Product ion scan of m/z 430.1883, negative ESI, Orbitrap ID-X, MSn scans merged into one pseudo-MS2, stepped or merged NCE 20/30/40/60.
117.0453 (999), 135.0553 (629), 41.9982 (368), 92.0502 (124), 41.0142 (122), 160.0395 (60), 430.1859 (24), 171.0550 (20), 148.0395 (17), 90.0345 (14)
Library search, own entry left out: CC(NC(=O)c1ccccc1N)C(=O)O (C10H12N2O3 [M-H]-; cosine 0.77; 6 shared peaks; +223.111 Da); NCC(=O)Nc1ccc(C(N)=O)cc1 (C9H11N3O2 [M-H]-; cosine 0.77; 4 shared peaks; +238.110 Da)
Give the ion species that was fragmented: [M-H]-
Provide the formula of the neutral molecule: C24H25N5O3
Equivalents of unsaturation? 15
Structural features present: amide; lactam; tertiary amine; nitrile; benzene ring; piperidine
Best-matching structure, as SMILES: N#Cc1ccc(CN2CCC(NC(=O)CC3NC(=O)c4ccccc4NC3=O)CC2)cc1
